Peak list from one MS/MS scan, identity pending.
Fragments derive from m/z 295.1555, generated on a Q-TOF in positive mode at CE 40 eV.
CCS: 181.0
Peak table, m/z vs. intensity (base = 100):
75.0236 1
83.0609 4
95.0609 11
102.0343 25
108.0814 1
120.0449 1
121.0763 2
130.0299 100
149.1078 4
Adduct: [M+H]+
Precursor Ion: C17H19N4O+
Fragments: 149.1078 C9H13N2+, 130.0299 C8H4NO+, 102.0343 C7H4N+, 95.0609 C5H7N2+, 83.0609 C4H7N2+
Formula: C17H18N4O
Rdbe: 11
Groups: amide; nitrile; benzene ring; piperidine; pyrazole
Smiles: Cn1cc(C2CCCCN2C(=O)c2cccc(C#N)c2)cn1
Name: 3-[2-(1-methyl-1H-pyrazol-4-yl)piperidine-1-carbonyl]benzonitrile
